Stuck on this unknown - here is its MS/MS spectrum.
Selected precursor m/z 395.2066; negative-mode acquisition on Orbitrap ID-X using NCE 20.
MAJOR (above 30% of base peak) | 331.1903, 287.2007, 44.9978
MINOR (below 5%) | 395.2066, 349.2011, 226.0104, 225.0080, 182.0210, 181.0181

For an [M+HCOO]- ion, the uncharged species has mass 395.2066 - 44.9982 = 350.2084 Da.
A 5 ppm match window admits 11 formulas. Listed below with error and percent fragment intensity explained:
C15H31ClN4O3 -0.2 ppm, 96%
C14H31N4O4P +0.3 ppm, 97%
C21H31FOS +1.2 ppm, 98%
C13H27FN6O4 +1.8 ppm, 97%
C20H30O5 -2.6 ppm, 98%
Tied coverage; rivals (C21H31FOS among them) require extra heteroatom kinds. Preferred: C20H30O5, -2.6 ppm, RDBE 6.
Major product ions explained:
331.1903 C20H27O4-, loss of CH4O3
287.2007 C19H27O2-, loss of C2H4O5
44.9978 CHO2-, loss of C20H30O5
Classify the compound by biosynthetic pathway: Terpenoids > Diterpenoids > Labdane diterpenoids
Source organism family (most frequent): Acanthaceae
Top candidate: Andrographolide, C20H30O5, SMILES C=C1CCC2C(C)(CO)C(O)CCC2(C)C1CC=C1C(=O)OCC1O
